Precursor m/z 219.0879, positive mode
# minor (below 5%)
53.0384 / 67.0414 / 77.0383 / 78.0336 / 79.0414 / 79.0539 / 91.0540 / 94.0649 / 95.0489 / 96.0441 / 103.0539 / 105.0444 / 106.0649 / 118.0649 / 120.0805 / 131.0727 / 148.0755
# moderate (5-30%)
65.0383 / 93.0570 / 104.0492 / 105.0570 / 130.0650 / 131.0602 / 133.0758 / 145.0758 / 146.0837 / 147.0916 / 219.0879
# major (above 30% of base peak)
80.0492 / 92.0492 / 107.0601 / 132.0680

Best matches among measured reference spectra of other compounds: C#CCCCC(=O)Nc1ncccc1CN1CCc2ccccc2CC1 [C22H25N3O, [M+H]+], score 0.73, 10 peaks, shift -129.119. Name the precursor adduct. [M+H]+. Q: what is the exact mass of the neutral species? 218.0804. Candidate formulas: C10H10N4O2 (+1.1 ppm), C5H13F3N4S (-3.1 ppm), C10H18OS2 (+3.3 ppm), C7H14ClF3N2 (+4.0 ppm), C7H11FN4O3 (-4.1 ppm). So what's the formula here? C10H10N4O2. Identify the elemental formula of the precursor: C10H11N4O2+. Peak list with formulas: 93.0570 C6H7N+; 92.0492 C6H6N+; 80.0492 C5H6N+. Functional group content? carboxylic acid; pyridine. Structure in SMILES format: Cc1c(C(=O)O)nnn1Cc1ccncc1. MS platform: Orbitrap ID-X. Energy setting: NCE 20/30/60 merged.
